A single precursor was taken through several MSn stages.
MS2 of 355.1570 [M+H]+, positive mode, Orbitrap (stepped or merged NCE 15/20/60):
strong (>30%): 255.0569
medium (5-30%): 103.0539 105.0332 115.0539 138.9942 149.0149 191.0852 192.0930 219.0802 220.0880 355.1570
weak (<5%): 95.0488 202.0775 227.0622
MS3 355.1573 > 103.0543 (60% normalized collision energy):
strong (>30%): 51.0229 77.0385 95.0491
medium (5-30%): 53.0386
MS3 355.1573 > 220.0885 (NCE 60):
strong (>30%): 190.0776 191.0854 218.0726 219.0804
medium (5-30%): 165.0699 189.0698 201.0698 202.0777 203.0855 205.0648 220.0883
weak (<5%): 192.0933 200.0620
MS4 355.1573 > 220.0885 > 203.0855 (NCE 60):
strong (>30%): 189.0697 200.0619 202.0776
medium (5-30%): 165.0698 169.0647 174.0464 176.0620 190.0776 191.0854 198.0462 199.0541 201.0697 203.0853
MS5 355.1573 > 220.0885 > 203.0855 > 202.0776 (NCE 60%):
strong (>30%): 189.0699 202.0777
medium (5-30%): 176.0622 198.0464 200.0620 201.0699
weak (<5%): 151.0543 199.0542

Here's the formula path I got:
C21H24ClN2O+ -(C13H17ClN2O)-> C8H7+
C21H24ClN2O+ -(C8H9NO)-> C13H15ClN+
- Proposed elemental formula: C21H23ClN2O
- Can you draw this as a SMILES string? CN1CCN(C2=C(c3ccccc3)CCOc3cc(Cl)ccc32)CC1
